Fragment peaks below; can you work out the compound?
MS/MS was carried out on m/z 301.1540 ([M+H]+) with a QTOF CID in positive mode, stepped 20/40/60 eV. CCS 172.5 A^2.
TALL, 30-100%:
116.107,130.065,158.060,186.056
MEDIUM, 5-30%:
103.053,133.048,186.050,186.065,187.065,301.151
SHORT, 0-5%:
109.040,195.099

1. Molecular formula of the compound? C17H20N2O3
2. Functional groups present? amide; alcohol; benzene ring; pyridine
3. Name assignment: N-methyl-2-(2-oxo-1,2-dihydroquinolin-3-yl)-N-{[(1s,3s)-3-hydroxycyclobutyl]methyl}acetamide
4. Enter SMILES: CN(CC1CC(O)C1)C(=O)Cc1cc2ccccc2[nH]c1=O
